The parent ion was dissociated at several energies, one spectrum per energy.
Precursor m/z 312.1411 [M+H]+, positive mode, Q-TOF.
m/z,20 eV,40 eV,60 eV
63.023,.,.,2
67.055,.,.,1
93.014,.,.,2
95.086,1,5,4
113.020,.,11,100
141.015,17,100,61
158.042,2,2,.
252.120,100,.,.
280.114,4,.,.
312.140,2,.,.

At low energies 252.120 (C14H16F2NO+) dominates the spectrum; 113.020 (C6H3F2+) does so at high energies.
FRAGMENTS: 252.120 C14H16F2NO+, 141.015 C7H3F2O+, 113.020 C6H3F2+
FORMULA: C16H19F2NO3
SMILES: Fc1cc(C(=O)NC2(C(=O)OC)CCC(C)CC2)ccc1F
